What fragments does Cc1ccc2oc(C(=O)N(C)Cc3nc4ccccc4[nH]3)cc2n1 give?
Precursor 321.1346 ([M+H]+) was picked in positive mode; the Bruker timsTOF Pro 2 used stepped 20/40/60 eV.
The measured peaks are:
131.061 : 100; 191.083 : 48; 321.135 : 43; 104.050 : 15; 160.040 : 14; 134.061 : 6; 77.039 : 5
CCS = 182.7
